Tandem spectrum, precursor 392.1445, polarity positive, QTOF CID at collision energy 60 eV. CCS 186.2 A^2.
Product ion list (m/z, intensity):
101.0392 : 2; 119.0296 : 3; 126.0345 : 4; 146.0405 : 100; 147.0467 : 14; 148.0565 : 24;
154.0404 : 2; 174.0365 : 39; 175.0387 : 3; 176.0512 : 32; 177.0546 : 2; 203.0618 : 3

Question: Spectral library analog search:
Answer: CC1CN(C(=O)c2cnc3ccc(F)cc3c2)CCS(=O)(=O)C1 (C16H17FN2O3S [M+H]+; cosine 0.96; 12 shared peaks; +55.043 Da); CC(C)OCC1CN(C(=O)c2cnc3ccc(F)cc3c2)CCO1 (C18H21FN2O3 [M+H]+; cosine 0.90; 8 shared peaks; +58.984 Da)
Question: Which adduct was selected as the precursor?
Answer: [M+H]+
Question: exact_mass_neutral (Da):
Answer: 391.1366
Question: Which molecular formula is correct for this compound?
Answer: C19H22FN3O3S
Question: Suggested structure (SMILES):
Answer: O=C(c1cnc2ccc(F)cc2c1)N1CCC(N2CCS(=O)(=O)CC2)CC1
